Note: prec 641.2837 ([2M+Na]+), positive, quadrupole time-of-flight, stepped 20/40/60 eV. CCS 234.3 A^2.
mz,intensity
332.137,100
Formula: C18H19N3O2
